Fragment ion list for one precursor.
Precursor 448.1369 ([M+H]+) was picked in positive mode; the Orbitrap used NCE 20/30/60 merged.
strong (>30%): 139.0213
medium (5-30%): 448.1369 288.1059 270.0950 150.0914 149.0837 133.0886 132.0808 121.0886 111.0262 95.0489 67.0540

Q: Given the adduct [M+H]+, what is the neutral mass? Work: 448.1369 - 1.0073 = 447.1296 Da.
Elemental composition C21H25N3O4S2 (+2.2 ppm, RDBE 11), picked from 123 formulas within 5 ppm.
Here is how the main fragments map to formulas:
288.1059 C16H18NO2S+, loss of C5H8N2O2S
270.0950 C16H16NOS+, loss of C5H10N2O3S
139.0213 C7H7OS+, loss of C14H19N3O3S
133.0886 C9H11N+, loss of C12H15N2O4S2
132.0808 C9H10N+, loss of C12H16N2O4S2
111.0262 C6H7S+, loss of C15H19N3O4S
Annotated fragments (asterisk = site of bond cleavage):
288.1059 *c1ccc(C)c(N(C)S(=O)(=O)c2ccc(C)cc2)c1C
133.0886 *c1ccc(C)c(N(*)C)c1C
132.0808 *c1ccc(C)c(N(*)C)c1C
Record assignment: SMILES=Cc1ccc(S(=O)(=O)N(C)c2c(C)ccc(S(=O)(=O)n3nc(C)cc3C)c2C)cc1; formula=C21H25N3O4S2
